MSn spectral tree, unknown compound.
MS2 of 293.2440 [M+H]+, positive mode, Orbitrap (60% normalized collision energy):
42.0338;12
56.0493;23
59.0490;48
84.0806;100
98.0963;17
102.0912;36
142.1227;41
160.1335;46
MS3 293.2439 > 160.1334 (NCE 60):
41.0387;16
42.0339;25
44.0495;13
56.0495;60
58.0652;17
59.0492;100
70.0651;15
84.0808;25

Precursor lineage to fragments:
C14H33N2O4+ -(C6H15NO2)-> C8H18NO2+
Assigned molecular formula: C14H32N2O4. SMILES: CC(O)CN(CCN(CC(C)O)CC(C)O)CC(C)O.
